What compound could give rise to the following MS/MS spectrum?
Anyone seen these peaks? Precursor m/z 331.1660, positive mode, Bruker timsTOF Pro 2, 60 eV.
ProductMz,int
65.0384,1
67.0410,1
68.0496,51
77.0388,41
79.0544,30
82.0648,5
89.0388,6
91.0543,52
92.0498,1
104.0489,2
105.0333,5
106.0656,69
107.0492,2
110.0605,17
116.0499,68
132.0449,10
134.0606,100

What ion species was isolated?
[M+H]+
What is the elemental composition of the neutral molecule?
C18H22N2O4
Which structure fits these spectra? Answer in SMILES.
CCOC(=O)c1ccccc1N(C)C(=O)CCc1c(C)noc1C
